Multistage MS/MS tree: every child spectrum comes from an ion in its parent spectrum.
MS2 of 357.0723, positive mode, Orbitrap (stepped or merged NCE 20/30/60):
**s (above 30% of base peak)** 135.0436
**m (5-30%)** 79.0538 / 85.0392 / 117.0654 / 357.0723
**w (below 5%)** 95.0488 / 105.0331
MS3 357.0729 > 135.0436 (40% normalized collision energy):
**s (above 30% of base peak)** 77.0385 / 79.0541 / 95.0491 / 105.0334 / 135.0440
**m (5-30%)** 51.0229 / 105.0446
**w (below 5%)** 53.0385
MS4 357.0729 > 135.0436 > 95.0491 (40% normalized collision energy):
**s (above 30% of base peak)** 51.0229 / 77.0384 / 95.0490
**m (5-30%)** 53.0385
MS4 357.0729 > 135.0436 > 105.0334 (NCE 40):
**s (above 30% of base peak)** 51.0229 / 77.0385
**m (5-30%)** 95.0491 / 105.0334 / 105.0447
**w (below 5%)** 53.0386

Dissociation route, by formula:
C18H17N2O2S2+ -(C10H10N2S2)-> C8H7O2+ -(C2O)-> C6H7O+
C18H17N2O2S2+ -(C10H10N2S2)-> C8H7O2+ -(CH2O)-> C7H5O+
Anyone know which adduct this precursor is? [M+H]+. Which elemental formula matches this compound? C18H16N2O2S2. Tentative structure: c1nc(SCc2ccc3c(c2)OCO3)c2c3c(sc2n1)CCCC3.
